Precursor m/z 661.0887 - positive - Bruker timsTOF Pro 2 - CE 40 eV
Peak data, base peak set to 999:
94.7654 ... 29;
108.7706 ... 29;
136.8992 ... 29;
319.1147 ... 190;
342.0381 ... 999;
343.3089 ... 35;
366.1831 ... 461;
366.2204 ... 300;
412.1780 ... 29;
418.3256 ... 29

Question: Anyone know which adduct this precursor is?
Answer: [2M+Na]+
Question: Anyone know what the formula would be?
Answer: C13H12F3NO3S
